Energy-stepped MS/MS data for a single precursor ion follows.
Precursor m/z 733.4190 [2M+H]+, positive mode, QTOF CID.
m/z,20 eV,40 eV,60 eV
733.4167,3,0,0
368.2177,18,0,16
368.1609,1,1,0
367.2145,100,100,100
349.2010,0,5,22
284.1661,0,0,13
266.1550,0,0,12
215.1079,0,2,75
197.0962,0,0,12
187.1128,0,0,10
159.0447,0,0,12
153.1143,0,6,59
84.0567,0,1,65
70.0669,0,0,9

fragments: 367.2145 C21H27N4O2+, 349.2010 C21H25N4O+, 284.1661 C18H22NO2+, 266.1550 C18H20NO+, 215.1079 C14H15O2+, 197.0962 C14H13O+, 159.0447 C10H7O2+, 153.1143 C7H13N4+
formula: C21H26N4O2
smiles: Cn1cnnc1C1CCCN1C(=O)C1CC12CC(C)(C)Oc1ccccc12
